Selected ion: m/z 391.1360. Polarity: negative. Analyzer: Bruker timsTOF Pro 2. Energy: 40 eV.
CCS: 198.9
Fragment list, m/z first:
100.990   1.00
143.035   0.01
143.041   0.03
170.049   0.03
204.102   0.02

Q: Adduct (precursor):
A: [M+HCOO]-
Q: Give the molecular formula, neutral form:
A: C15H21ClF2N4O
Q: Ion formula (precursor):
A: C16H22ClF2N4O3-
Q: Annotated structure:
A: O=C(NC1CCC(C(F)F)CC1)N1CCC(n2cc(Cl)cn2)C1
